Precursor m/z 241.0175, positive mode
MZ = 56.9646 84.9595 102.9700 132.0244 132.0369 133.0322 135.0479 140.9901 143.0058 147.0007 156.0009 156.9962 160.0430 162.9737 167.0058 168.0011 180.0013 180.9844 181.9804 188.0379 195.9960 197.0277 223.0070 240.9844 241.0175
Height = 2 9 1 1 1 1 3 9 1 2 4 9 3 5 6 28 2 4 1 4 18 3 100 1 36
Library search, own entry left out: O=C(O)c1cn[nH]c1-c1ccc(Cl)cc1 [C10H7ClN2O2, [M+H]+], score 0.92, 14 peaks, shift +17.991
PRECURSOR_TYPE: [M+H]+
Exact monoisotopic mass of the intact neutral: 240.0102
Elemental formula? C10H6ClFN2O2
In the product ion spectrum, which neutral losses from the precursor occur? H2O (water) to 223.0070
Translate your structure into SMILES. O=C(O)c1cn[nH]c1-c1ccc(F)c(Cl)c1
Which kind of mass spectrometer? Orbitrap ID-X
Which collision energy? stepped or merged NCE 20/30/60
